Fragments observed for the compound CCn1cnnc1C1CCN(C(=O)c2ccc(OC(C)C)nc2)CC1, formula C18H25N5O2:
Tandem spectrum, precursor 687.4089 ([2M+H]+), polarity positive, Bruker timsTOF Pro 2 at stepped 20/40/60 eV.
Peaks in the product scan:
{344.209, 999} <C18H26N5O2+> | {302.162, 407} <C15H20N5O2+> | {181.146, 296} <C9H17N4+> | {122.025, 52} <C6H4NO2+> | {207.125, 44} <C10H15N4O+> | {164.071, 22} <C9H10NO2+>
Ion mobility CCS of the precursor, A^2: 265.7
